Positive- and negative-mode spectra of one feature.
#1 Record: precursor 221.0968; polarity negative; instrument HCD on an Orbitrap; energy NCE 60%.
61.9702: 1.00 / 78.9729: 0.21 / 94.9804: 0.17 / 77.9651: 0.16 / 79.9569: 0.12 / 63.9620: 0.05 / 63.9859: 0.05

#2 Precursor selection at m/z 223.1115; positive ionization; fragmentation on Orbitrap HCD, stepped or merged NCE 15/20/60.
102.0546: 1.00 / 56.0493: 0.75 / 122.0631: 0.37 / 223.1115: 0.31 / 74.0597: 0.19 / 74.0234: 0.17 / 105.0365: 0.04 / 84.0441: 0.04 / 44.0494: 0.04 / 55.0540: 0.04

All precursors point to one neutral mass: 222.1041 from 221.0968 as [M-H]-, 222.1042 from 223.1115 as [M+H]+.
Question: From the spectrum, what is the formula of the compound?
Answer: C8H18N2O3S
Question: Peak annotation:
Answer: from the [M-H]- precursor, 79.9569 O3S-; 63.9859 H2NOS-; 61.9702 NOS-
Question: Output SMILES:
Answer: CCCCS(=N)(=O)CCC(N)C(=O)O
